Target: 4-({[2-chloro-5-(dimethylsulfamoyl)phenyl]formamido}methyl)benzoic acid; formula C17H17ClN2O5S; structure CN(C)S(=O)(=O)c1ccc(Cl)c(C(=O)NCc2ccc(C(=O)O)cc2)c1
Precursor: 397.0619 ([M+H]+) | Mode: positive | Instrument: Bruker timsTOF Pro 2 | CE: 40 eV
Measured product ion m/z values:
LARGE, above 30% of base peak: m/z 107.051 [C7H7O+]; 135.044 [C8H7O2+]
MEDIUM, 5-30%: m/z 336.009 [C15H11ClNO4S+]
SMALL, below 5%: m/z 195.034; 202.956 [C7H4ClO3S+]; 246.001; 246.033; 379.053 [C17H16ClN2O4S+]
